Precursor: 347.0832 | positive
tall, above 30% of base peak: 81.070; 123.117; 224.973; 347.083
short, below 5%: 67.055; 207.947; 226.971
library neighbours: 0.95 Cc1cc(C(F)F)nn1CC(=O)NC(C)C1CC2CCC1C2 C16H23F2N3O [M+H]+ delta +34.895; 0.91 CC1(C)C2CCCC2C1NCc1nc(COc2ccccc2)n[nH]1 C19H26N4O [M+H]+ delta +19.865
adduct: [M+H]+
candidate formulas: C14H16ClF5O2 (+0.1 ppm), C14H19ClN2O4S (+1.5 ppm), C14H20Cl2N4S (-7.7 ppm), C10H23N2O5PS2 (-7.7 ppm), C11H18F3N2O3PS (+9.1 ppm); 115 CHNOPSFCl formulas within 10 ppm
formula: C14H19ClN2O4S
smiles: CC(NC(=O)c1cc(S(N)(=O)=O)c(Cl)o1)C1CC2CCC1C2
name: N-(1-{bicyclo[2.2.1]heptan-2-yl}ethyl)-5-chloro-4-sulfamoylfuran-2-carboxamide
instrument: Bruker timsTOF Pro 2
collision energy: 20 eV
ccs: 186.4
